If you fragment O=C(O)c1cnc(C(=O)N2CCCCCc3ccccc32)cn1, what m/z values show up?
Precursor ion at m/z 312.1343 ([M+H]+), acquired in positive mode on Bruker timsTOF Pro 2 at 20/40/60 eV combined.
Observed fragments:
s > 30 %: 268.1446 312.1346
m 5–30 %: 79.0299 123.0194 129.0700 132.0812 185.0717 212.0824
Collision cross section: 171.3
